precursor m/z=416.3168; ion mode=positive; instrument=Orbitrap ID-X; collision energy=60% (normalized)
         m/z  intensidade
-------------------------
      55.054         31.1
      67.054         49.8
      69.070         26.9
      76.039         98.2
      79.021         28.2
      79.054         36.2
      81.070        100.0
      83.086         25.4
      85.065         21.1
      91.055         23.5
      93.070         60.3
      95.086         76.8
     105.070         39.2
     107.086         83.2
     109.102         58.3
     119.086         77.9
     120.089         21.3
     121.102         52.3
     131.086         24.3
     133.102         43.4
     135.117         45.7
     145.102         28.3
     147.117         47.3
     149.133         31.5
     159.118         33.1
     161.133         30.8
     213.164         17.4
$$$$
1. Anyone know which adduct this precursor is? [M+H-H2O]+
2. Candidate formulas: C19H43N7O2S (+0.4 ppm), C23H44FNO5 (-0.6 ppm), C27H39N5 (-1.1 ppm), C26H43NO4 (+2.0 ppm), C24H48FNS2 (-2.6 ppm); 10 CHNOPSFCl formulas within 5 ppm
3. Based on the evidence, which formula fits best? C26H43NO4
4. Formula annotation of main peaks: 119.086 C9H11+; 107.086 C8H11+; 95.086 C7H11+; 81.070 C6H9+; 76.039 C2H6NO2+
5. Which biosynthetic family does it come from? Terpenoids; Steroids
6. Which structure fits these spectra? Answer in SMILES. OC1CCC2(C)C(CCC3C2CCC2(C)C(C(C)CCC(=O)NCC(=O)O)CCC32)C1
7. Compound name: Glycolithocholic acid
8. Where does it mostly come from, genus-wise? Homo
